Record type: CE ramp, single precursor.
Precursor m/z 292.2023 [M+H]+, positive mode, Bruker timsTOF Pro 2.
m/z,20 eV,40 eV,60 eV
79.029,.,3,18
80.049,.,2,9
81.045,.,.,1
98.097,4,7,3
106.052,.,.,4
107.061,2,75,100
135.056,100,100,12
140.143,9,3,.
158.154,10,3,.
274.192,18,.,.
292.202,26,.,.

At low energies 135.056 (C7H7N2O+) dominates the spectrum; 107.061 (C6H7N2+) does so at high energies.
{"fragments": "274.192 C16H24N3O+, 135.056 C7H7N2O+, 107.061 C6H7N2+, 79.029 C4H3N2+", "formula": "C16H25N3O2", "smiles": "CC(O)CC1CCCCCN1C(=O)CCc1cnccn1"}
